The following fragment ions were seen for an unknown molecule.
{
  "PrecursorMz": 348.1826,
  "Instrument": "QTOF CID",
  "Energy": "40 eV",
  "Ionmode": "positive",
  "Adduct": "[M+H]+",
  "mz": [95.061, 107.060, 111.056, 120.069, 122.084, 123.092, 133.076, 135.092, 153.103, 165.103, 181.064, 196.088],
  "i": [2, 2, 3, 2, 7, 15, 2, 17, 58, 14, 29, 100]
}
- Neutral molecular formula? C20H21N5O
- Putative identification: 6-methyl-4-({[(2R,3S)-2-(1-methyl-1H-imidazol-2-yl)oxolan-3-yl]methyl}amino)quinoline-3-carbonitrile
- Assigned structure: Cc1ccc2ncc(C#N)c(NCC3CCOC3c3nccn3C)c2c1
